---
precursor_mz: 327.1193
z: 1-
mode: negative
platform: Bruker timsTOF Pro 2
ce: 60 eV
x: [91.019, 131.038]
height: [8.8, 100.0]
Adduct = [M-H]-
Neutral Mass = 328.1257
Formula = C15H21FN2O3S
Groups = amide; sulfonamide; benzene ring; aryl fluoride
Smiles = CC(=O)Nc1cc(S(=O)(=O)NC2CCC(C)CC2)ccc1F
